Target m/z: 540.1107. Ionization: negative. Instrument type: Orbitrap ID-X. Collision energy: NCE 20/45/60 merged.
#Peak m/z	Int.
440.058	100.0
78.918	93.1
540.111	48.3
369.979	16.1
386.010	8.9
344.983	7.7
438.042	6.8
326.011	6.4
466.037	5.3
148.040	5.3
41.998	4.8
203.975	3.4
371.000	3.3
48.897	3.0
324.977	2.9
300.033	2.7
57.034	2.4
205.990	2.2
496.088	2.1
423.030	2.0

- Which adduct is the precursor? [M-H]-
- Neutral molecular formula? C27H26BrF2N3O2
- Major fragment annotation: 440.058 C22H17BrF2N3-, 386.010 C18H11BrF2N3-, 369.979 C17H7BrF2N3-
- Structurally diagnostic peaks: 41.998 = cyanate
- Functional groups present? carbamate, benzene ring, pyrrolidine, imidazole, aryl bromide
- Identify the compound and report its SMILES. n1cc(-c2ccc3c(c2)C(F)(F)c2cc(Br)ccc2-3)[nH]c1C1CC2(CC2)CN1C(=O)OC(C)(C)C
